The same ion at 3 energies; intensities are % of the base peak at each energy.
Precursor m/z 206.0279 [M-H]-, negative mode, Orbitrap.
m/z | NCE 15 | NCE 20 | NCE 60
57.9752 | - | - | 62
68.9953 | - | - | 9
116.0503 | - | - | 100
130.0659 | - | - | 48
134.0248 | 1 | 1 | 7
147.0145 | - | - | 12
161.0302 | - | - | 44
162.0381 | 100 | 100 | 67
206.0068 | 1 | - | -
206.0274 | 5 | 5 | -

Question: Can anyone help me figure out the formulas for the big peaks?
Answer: 162.0381 C9H8NS-, 161.0302 C9H7NS-, 147.0145 C8H5NS-
Question: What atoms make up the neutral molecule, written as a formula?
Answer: C10H9NO2S
Question: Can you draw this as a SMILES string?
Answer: Cc1ccnc2sc(C(=O)O)c(C)c12
